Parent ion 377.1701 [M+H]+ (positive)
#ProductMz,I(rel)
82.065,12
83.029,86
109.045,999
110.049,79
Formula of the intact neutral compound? C20H25FN2O2S. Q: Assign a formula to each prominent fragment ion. 109.045 C7H6F+. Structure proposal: C1CN(Cc2ccccc2F)CCC1NS(=O)(=O)c1ccc(CC)cc1. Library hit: 4-ethyl-N-{1-[(2-fluorophenyl)methyl]piperidin-4-yl}benzene-1-sulfonamide. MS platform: Bruker timsTOF Pro 2. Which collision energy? 60 eV. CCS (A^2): 189.0.
